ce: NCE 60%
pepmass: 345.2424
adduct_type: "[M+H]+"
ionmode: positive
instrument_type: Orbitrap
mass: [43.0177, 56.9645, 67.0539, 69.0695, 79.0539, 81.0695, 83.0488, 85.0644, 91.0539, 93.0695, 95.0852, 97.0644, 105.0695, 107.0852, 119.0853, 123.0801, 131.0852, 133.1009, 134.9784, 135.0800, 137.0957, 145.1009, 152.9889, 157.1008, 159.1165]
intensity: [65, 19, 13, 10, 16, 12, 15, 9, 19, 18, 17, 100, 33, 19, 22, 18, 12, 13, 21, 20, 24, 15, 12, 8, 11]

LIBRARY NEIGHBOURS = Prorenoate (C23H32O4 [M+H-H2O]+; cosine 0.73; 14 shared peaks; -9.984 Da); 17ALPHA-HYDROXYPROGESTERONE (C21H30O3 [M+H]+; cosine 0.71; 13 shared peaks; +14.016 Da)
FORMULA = C22H32O3
FRAGMENTS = 105.0695 C8H9+, 97.0644 C6H9O+, 43.0177 C2H3O+
SMILES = CC(=O)C1CCC2C3CC(C)C4=CC(=O)CCC4(C)C3C(O)CC12C
NAME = medrysone
